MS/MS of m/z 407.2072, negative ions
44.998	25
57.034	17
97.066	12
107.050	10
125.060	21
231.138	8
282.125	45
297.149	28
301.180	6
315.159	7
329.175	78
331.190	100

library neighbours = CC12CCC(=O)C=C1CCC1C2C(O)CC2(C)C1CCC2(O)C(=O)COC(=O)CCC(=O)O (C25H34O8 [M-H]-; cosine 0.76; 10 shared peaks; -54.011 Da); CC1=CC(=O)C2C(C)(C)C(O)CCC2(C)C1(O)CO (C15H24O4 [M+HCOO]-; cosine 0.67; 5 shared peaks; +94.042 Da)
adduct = [M+HCOO]-
formula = C21H30O5
fragments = 331.190 C20H27O4-, 329.175 C20H25O4-, 297.149 C19H21O3-, 282.125 C18H18O3-, 125.060 C7H9O2-, 107.050 C7H7O-, 97.066 C6H9O-, 57.034 C3H5O-
class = Lipids and lipid-like molecules > Steroids and steroid derivatives > Hydroxysteroids
np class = Terpenoids > Steroids
smiles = CC12CCC(=O)C=C1CCC1C2C(O)CC2(C)C1CCC2(O)C(=O)CO
name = hydrocortisone
instrument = Orbitrap ID-X, MSn scans merged into one pseudo-MS2
collision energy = stepped or merged NCE 20/30/40/60
